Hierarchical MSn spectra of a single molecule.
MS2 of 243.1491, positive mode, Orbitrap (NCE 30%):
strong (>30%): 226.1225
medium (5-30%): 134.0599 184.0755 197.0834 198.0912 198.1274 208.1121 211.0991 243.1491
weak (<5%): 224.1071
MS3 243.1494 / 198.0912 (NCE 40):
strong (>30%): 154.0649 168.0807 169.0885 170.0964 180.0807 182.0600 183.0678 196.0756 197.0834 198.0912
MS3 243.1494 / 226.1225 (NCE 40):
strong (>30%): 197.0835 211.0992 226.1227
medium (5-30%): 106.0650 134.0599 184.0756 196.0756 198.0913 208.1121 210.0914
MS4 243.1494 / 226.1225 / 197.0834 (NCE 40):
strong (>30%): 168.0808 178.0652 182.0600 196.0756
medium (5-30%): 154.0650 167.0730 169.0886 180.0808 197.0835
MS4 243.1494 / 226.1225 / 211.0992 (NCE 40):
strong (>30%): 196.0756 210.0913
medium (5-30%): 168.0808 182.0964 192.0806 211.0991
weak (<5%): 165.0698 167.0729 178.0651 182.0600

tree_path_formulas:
C15H19N2O+, minus C2H7N gives C13H12NO+
C15H19N2O+, minus H3N gives C15H16NO+, minus C2H5 gives C13H11NO+
C15H19N2O+, minus H3N gives C15H16NO+, minus CH3 gives C14H13NO+
Question: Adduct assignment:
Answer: [M+H]+
Question: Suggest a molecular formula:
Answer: C15H18N2O
Question: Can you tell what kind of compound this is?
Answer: Quinolines and derivatives / Quinolones and derivatives
Question: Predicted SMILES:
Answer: CC=C1C2C=C(C)CC1(N)c1ccc(=O)[nH]c1C2
Question: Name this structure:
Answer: Huperzine A
